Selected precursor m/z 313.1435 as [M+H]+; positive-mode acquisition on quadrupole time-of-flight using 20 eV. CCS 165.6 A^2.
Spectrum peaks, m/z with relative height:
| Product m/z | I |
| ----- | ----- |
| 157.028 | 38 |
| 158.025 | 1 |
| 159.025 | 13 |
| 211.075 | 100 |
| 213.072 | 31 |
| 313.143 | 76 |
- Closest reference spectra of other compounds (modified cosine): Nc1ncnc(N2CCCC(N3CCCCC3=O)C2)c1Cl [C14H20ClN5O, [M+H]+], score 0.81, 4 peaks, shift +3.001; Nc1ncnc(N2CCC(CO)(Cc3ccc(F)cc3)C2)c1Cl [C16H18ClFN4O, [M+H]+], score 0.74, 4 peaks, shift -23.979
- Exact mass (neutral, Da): 312.1353
- Formulas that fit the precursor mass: C12H26ClN2O3P (-2.3 ppm), C14H21ClN4O2 (+2.9 ppm), C17H25FS2 (-6.2 ppm); 40 CHNOPSFCl formulas within 10 ppm
- Molecular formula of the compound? C14H21ClN4O2
- Formula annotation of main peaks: 211.075 C9H12ClN4+; 157.028 C5H6ClN4+
- SMILES: Nc1ncnc(N2CCC(OCC3CCCO3)CC2)c1Cl
- Compound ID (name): 5-chloro-6-{4-[(oxolan-2-yl)methoxy]piperidin-1-yl}pyrimidin-4-amine
